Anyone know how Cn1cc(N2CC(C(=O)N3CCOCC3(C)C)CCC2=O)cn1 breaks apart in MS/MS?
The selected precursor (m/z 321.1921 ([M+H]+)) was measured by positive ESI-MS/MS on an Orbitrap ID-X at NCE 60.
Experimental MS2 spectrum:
>30%: 110.0709. 5-30%: 140.0703 98.0597 44.0493 42.0337. <5%: 178.0970 150.1022 124.0864 86.0597 83.0600 72.0440 70.0284 69.0444 56.0492 55.0540 55.0176.
